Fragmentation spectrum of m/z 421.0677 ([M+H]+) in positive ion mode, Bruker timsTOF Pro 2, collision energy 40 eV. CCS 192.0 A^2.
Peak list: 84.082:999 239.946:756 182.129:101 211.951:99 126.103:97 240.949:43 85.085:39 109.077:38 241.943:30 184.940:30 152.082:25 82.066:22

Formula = C18H18BrFN4O2
Diagnostic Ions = 84.082 = tetrahydropyridinium (piperidine type)
Smiles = CCc1nc(C2CCCCN2C(=O)c2cc3c(F)cc(Br)cc3[nH]2)no1
